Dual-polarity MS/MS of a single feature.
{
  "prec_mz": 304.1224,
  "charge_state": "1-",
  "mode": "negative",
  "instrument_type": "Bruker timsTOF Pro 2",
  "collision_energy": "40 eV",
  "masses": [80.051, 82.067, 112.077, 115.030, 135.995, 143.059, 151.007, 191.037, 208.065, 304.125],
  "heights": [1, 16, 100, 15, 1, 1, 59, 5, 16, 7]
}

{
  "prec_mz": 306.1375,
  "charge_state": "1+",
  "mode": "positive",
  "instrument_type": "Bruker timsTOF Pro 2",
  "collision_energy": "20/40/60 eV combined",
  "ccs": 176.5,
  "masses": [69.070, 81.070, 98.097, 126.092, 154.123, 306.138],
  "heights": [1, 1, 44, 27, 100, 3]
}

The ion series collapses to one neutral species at 305.1297 from 304.1224 as [M-H]-; 305.1302 from 306.1375 as [M+H]+.
- Identify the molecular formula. C16H20ClN3O
- Fragment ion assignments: from the [M+H]+ precursor, 154.123 C9H16NO+; 126.092 C7H12NO+; 98.097 C6H12N+
- In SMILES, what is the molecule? N#Cc1ccc(NCCCN2CCCCCC2=O)cc1Cl
- Putative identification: 2-chloro-4-{[3-(2-oxoazepan-1-yl)propyl]amino}benzonitrile
